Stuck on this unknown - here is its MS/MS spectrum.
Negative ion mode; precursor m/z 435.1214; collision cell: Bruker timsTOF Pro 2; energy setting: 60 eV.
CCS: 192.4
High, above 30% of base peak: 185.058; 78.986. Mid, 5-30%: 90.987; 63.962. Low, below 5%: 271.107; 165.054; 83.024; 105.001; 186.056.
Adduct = [M+HCOO]-
Formula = C17H21F3N2O3S
Smiles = O=C(NCCN1CCS(=O)(=O)CC1)C1(c2ccc(C(F)(F)F)cc2)CC1
